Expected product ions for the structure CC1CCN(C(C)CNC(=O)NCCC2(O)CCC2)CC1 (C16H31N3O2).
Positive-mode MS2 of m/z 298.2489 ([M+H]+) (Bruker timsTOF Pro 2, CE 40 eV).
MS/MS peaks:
70.0662  5 C4H8N+, 79.0551  2 C6H7+, 81.0708  6 C6H9+, 98.0970  5 C6H12N+, 100.1128  7 C6H14N+, 101.0718  14 C4H9N2O+, 113.0716  100 C5H9N2O+, 124.0762  5 C7H10NO+, 140.1441  26 C9H18N+, 181.1341  21 C10H17N2O+, 183.1501  56 C10H19N2O+, 199.1452  20 C10H19N2O2+
